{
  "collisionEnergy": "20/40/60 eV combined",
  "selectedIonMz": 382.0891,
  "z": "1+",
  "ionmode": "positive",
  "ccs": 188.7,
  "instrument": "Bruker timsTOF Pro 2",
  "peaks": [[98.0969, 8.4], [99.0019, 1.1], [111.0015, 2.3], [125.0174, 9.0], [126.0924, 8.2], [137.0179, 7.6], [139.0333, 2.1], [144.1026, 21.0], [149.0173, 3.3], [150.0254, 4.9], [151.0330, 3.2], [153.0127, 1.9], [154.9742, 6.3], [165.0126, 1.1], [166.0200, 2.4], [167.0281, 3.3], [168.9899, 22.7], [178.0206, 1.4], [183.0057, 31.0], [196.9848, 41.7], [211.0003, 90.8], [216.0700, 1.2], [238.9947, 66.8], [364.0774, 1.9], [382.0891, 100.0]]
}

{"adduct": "[M+H]+", "neutral_mass": "381.0817", "formula": "C16H19N3O4S2", "fragments": "238.9947 C9H7N2O2S2+, 211.0003 C8H7N2OS2+, 196.9848 C7H5N2OS2+, 183.0057 C7H7N2S2+, 168.9899 C6H5N2S2+", "rdbe": "9", "groups": "carboxylic acid, amide, thioether, piperidine, thiazole, pyrimidine", "smiles": "CC1CCC(C(=O)O)CN1C(=O)CSCc1cc(=O)n2ccsc2n1"}
